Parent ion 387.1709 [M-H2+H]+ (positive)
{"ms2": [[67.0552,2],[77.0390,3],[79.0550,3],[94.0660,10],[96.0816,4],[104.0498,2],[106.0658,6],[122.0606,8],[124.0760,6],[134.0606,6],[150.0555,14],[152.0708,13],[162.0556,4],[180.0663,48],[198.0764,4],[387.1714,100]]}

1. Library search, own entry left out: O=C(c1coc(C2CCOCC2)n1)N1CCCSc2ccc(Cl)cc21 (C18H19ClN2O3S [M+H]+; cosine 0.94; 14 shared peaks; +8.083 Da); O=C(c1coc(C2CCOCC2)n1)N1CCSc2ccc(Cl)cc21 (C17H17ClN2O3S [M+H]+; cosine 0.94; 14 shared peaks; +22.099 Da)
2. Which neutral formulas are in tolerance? C24H24N2O3 (+1.5 ppm), C21H31ClF2S (-2.7 ppm), C12H30ClN6O4P (+9.8 ppm); 97 CHNOPSFCl formulas within 10 ppm
3. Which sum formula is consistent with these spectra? C24H24N2O3
4. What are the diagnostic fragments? 77.0390 = phenyl
5. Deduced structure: O=C(c1coc(C2CCOCC2)n1)N1Cc2ccccc2C(c2ccccc2)C1
6. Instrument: Bruker timsTOF Pro 2
7. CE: stepped 20/40/60 eV
8. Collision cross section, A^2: 195.9
